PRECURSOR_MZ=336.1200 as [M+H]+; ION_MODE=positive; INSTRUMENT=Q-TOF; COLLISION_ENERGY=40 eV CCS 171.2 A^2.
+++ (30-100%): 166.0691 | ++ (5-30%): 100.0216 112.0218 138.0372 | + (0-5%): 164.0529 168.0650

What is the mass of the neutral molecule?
335.1126
Anyone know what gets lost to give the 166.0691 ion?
C7H10N2OS
Molecular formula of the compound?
C16H21N3OS2
Deduced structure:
Cc1csc(C2(NC(=O)CCc3scnc3C)CCCC2)n1
